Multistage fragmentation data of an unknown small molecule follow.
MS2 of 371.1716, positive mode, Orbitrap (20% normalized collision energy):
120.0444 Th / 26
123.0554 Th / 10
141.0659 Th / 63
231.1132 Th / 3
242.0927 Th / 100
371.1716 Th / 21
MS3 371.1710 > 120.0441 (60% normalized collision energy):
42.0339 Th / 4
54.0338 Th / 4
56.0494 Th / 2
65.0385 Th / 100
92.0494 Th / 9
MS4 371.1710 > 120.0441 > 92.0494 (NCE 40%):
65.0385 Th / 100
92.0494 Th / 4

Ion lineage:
C19H23N4O4+ -(C12H17N3O3)-> C7H6NO+ -(CO)-> C6H6N+
ADDUCT: [M+H]+
FORMULA: C19H22N4O4
SMILES: c1(NC(=O)c2cc(C)n(C)n2)ccc(C(=O)N2CCC(C(=O)O)CC2)cc1
